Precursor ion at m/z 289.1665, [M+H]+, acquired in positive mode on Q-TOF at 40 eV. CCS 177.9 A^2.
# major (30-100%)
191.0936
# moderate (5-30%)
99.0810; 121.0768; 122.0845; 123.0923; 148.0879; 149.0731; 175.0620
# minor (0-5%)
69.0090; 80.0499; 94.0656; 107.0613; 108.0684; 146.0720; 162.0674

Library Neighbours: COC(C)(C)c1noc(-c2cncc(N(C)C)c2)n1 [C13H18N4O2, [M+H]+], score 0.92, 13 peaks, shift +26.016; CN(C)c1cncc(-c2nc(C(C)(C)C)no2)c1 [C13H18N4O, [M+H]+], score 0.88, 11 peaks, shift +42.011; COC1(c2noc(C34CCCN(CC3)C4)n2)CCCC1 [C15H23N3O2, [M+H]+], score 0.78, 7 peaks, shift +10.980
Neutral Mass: 288.1586
Formula: C15H20N4O2
Fragments: 191.0936 C9H11N4O+; 175.0620 C8H7N4O+; 149.0731 C8H9N2O+; 123.0923 C7H11N2+; 122.0845 C7H10N2+; 121.0768 C7H9N2+; 107.0613 C6H7N2+; 99.0810 C6H11O+
Smiles: COC1(c2noc(-c3cncc(N(C)C)c3)n2)CCCC1
